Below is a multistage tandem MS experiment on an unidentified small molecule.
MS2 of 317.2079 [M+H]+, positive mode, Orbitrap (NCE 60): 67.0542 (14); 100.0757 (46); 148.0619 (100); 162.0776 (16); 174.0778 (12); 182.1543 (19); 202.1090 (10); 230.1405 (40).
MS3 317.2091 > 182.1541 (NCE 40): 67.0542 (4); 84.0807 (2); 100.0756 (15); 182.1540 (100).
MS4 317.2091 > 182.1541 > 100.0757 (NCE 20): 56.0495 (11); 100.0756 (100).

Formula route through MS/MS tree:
C16H25N6O+ -(C5H5N5)-> C11H20NO+ -(C6H10)-> C5H10NO+
FORMULA: C16H24N6O
SMILES: c1nc(N2CCC(CCN3CCOCC3)CC2)c2cn[nH]c2n1
